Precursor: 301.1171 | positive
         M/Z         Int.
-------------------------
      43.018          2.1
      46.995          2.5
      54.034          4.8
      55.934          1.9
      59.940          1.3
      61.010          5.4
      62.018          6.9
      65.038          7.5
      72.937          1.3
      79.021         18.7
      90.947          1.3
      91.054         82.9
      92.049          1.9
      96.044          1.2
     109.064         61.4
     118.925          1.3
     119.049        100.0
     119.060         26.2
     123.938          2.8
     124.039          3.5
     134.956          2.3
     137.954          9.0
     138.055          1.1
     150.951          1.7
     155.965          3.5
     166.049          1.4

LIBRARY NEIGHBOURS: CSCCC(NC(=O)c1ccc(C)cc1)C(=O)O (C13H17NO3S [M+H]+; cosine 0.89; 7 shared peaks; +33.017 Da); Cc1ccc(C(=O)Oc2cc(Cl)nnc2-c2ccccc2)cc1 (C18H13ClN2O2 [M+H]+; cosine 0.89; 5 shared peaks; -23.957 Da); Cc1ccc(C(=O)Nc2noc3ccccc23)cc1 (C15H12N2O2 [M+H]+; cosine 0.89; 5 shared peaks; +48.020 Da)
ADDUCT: [M+H]+
FORMULA: C16H16N2O4
FRAGMENTS: 124.039 C6H6NO2+, 119.060 C7H7N2+, 119.049 C8H7O+, 91.054 C7H7+, 65.038 C5H5+
SMILES: CC(=NNC(=O)c1cccc(C)c1)c1c(O)cc(C)oc1=O
INSTRUMENT: Orbitrap ID-X
COLLISION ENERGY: NCE 60
